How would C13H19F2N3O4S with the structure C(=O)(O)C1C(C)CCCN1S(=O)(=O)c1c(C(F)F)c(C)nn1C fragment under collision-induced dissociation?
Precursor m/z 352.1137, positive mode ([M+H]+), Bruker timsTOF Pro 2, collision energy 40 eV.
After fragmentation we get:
209.020(100) "C6H7F2N2O2S+"; 96.081(89) "C6H10N+"; 191.030(88); 98.097(86) "C6H12N+"; 127.067(69) "C6H8FN2+"; 97.089(58) "C6H11N+"; 147.074(48) "C6H9F2N2+"; 286.103(33); 131.042(31) "C5H5F2N2+"; 306.109(30) "C12H18F2N3O2S+"; 94.065(28) "C6H8N+"; 173.039(26)
